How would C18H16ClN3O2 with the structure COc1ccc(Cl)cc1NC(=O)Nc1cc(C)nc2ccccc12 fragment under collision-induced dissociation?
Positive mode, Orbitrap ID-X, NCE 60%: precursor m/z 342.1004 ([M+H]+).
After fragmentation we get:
[159.092;100.0 185.071;39.2]
